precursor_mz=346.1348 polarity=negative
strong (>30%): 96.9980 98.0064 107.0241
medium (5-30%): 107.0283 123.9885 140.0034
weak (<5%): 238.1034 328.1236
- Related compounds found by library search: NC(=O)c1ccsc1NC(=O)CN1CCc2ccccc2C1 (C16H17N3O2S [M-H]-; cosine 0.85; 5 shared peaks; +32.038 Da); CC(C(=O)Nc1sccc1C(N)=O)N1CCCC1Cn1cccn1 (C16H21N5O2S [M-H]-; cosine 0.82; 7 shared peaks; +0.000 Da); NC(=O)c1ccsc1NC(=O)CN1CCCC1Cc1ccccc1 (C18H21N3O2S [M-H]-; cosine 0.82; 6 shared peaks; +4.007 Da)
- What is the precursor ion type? [M-H]-
- Which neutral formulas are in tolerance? C14H15F2N9 (+0.7 ppm), C16H21N5O2S (+1.4 ppm), C12H26FNO7S (+1.9 ppm), C11H19F2N9S (-9.1 ppm); 63 CHNOPSFCl formulas within 10 ppm
- Formula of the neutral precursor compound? C16H21N5O2S
- Determine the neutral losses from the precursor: H2O (water) to 328.1236
- SMILES: Cn1cc(C2CCN(CC(=O)Nc3sccc3C(N)=O)CC2)cn1
- Instrument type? Bruker timsTOF Pro 2
- Which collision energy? 60 eV
- Collision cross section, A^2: 180.5
